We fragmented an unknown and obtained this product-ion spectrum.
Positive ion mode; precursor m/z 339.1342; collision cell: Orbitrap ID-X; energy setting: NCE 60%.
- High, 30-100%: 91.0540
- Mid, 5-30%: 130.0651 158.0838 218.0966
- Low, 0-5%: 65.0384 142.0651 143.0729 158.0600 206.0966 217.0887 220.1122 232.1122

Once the [M+H]+ adduct is accounted for, M = 339.1342 - 1.0073 = 338.1269 Da.
formula_candidates=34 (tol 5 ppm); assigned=C19H18N2O4; error=+0.8 ppm; rdbe=12
So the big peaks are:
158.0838 C10H10N2+, loss of C9H9O4
130.0651 C9H8N+, loss of C10H11NO4; indolylmethyl (quinolinium)
91.0540 C7H7+, loss of C12H12N2O4; benzyl/tropylium
Here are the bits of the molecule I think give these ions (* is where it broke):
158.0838 *NC(*)Cc1c[nH]c2ccccc12
130.0651 *Cc1c[nH]c2ccccc12
91.0540 *Cc1ccccc1
The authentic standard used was (2S)-3-indol-3-yl-2-[(phenylmethoxy)carbonylamino]propanoic acid, C19H18N2O4, SMILES O=C(NC(Cc1c[nH]c2ccccc12)C(=O)O)OCc1ccccc1.
